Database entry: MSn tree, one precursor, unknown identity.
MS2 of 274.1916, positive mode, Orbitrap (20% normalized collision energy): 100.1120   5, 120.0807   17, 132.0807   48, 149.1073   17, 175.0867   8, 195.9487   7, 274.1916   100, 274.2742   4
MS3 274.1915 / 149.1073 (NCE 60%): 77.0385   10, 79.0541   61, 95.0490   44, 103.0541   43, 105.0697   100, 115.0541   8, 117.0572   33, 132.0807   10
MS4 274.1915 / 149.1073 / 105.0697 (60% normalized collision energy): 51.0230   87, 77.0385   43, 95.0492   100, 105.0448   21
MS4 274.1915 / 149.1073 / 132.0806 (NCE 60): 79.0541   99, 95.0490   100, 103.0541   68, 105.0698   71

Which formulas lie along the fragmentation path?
C16H24N3O+, minus C7H11NO gives C9H13N2+, minus CH4N2 gives C8H9+
C16H24N3O+, minus C7H11NO gives C9H13N2+, minus H3N gives C9H10N+
1. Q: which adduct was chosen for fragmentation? [M+H]+
2. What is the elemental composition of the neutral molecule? C16H23N3O
3. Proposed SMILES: c1cc2c(cc1CNC(=O)NC1CCCCC1)CNC2
